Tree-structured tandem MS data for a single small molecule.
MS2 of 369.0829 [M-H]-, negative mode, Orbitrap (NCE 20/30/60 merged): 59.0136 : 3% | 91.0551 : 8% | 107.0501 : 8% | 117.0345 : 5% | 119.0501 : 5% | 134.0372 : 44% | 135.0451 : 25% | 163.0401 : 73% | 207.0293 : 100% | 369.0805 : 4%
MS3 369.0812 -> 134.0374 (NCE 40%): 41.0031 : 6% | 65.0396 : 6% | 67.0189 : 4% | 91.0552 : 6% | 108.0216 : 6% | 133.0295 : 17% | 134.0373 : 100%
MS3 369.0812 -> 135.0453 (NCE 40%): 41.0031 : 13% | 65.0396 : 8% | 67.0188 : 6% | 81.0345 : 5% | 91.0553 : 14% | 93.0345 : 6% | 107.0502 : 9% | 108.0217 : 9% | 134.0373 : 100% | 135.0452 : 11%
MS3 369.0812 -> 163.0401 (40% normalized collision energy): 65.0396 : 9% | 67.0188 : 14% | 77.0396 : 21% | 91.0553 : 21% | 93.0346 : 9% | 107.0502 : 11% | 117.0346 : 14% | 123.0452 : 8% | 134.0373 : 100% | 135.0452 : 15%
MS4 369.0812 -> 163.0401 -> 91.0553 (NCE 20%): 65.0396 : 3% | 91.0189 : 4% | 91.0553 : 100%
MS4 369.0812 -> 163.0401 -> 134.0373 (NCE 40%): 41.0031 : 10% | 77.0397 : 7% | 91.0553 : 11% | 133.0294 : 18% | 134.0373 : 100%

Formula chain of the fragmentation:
C16H17O10- -(C8H11O8)-> C8H6O2-
C16H17O10- -(C8H10O8)-> C8H7O2-
C16H17O10- -(C7H10O7)-> C9H7O3- -(CHO)-> C8H6O2-
Question: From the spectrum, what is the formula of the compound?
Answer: C16H18O10
Question: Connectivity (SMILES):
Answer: O=C(O)C=Cc1cc2c(cc1OC1OC(CO)C(O)C(O)C1O)OCO2
Question: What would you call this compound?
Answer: Thyrsifloside
